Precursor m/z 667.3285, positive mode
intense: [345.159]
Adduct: [2M+Na]+
Formula: C17H23FN2O3
Fragments: 345.159 C17H23FN2NaO3+
Rdbe: 7
Instrument: Bruker timsTOF Pro 2
Collision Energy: stepped 20/40/60 eV
Ccs: 259.0
